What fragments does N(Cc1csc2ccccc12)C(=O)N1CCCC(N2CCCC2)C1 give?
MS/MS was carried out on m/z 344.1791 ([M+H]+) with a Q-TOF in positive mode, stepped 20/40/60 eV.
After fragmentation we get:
344.180 100 C19H26N3OS+
147.027 85 C9H7S+
84.081 59 C5H10N+
181.134 10 C10H17N2O+
273.106 7 C15H17N2OS+
196.145 6 C10H18N3O+
149.023 5
112.076 4 C6H10NO+
110.060 3 C6H8NO+
153.139 3 C9H17N2+
155.155 2 C9H19N2+
139.087 2 C7H11N2O+
Ion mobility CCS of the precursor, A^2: 174.1
